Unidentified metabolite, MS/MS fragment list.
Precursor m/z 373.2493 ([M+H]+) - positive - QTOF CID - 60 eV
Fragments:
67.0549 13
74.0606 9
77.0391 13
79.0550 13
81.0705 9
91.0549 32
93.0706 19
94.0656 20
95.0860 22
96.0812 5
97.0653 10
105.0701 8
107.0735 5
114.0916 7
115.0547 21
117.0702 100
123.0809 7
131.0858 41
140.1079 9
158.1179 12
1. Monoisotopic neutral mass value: 372.2413
2. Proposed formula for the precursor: C22H33N2O3+
3. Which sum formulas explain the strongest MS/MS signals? 131.0858 C10H11+; 117.0702 C9H9+; 91.0549 C7H7+
4. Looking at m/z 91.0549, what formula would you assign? C7H7+
5. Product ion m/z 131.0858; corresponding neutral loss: C12H22N2O3
6. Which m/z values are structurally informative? 91.0549 = benzyl/tropylium; 77.0391 = phenyl
7. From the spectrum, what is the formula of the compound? C22H32N2O3
8. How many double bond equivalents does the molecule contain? 8
9. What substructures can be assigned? urea, benzene ring
10. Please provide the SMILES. c1cccc2c1C(C(C)C)CC2CNC(=O)NC1CCOC2(CCOC2)C1
